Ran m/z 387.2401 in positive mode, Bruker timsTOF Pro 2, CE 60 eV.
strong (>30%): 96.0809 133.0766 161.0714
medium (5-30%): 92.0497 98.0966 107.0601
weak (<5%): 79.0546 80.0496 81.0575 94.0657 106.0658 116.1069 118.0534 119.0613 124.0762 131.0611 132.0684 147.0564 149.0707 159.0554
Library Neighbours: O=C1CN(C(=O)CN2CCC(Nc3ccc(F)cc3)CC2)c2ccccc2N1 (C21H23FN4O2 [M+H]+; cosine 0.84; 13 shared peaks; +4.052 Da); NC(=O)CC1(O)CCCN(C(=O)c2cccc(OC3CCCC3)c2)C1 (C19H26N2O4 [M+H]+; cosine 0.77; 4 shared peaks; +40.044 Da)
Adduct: [M+H]+
Formula: C21H30N4O3
Smiles: O=C1CN(C(=O)CN2CCC(OCCN3CCCC3)CC2)c2ccccc2N1
